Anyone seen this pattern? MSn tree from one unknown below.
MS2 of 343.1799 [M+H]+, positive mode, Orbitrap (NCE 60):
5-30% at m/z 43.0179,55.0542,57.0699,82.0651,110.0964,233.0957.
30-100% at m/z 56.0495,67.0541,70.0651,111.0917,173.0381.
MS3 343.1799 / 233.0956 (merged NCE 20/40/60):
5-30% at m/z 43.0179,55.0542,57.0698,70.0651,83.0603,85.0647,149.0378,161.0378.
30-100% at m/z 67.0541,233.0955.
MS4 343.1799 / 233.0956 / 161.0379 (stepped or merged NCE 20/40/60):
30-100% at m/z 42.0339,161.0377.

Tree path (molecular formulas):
C15H27N4O3S+, minus C6H10N2 gives C9H17N2O3S+, minus C4H8O gives C5H9N2O2S+
- what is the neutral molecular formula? C15H26N4O3S
- Structural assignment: Cc1nn(C)c(C)c1S(=O)(=O)NC1CCN(C2CCOCC2)C1
